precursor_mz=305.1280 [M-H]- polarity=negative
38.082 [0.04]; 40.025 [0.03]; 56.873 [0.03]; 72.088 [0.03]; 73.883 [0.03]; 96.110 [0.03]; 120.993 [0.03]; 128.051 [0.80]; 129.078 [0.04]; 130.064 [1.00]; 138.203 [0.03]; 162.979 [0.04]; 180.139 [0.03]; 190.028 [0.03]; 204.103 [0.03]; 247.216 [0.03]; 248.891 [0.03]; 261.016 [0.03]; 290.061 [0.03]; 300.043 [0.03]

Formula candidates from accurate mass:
C12H23N2O5P (+2.7 ppm), C19H18N2O2 (-5.1 ppm), C11H20ClFN6O (-6.0 ppm), C12H20F2N4OS (+8.8 ppm), C7H21F2N6O3P (-9.2 ppm); 31 CHNOPSFCl formulas within 10 ppm
Which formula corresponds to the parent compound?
C19H18N2O2
What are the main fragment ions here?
130.064 C9H8N-; 128.051 C9H6N-
Which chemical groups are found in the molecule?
amide, alcohol, benzene ring, indole
Predicted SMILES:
O=C(Cc1c[nH]c2ccccc12)NC1c2ccccc2CC1O
Instrument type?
Bruker timsTOF Pro 2
Which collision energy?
60 eV
CCS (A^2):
183.5
